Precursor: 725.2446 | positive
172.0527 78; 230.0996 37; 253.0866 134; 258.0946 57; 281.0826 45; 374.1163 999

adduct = [2M+Na]+
neutral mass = 351.1271
formula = C21H18FNO3
groups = amide; benzene ring; furan; aryl fluoride
smiles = c1cc2c(cc1F)N(C(=O)c1occc1COc1ccccc1)CCC2
name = 7-fluoro-1-[3-(phenoxymethyl)furan-2-carbonyl]-1,2,3,4-tetrahydroquinoline
instrument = Bruker timsTOF Pro 2
collision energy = 60 eV
ccs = 258.0
